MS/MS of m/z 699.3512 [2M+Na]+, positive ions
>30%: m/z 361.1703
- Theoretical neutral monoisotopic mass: 338.1806
- Which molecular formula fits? C18H24F2N2O2
- Identify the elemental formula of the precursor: C36H48F4N4NaO4+
- MS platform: Bruker timsTOF Pro 2
- Which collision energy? 40 eV
- CCS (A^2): 257.7
